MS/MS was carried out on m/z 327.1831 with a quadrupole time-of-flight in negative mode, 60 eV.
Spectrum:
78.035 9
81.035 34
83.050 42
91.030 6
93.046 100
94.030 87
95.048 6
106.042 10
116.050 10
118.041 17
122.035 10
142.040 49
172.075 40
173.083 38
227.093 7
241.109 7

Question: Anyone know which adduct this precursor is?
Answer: [M-H]-
Question: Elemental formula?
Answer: C18H24N4O2
Question: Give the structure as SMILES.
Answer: CCC(OC1CCCC1)C(=O)Nc1cc(C)nn1-c1ccncc1
Question: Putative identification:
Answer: 2-(cyclopentyloxy)-N-[3-methyl-1-(pyridin-4-yl)-1H-pyrazol-5-yl]butanamide
